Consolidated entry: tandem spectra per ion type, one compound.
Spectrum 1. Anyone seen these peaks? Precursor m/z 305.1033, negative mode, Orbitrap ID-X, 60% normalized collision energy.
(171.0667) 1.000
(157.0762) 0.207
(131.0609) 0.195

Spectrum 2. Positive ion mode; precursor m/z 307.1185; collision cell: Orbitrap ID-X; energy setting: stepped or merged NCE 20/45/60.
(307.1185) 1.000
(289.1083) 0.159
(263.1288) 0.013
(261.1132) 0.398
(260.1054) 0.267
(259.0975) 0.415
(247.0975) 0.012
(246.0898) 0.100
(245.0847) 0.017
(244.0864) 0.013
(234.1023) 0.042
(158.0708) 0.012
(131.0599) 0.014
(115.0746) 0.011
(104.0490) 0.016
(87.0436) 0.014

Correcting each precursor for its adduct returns 306.1106 from 305.1033 as [M-H]-; 306.1112 from 307.1185 as [M+H]+.
What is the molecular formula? C17H14N4O2
Identify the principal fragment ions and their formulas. from the [M-H]- precursor, 171.0667 C9H7N4-
Inferred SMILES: Cc1ccc(C(=O)O)cc1Nc1nccc(-c2cccnc2)n1
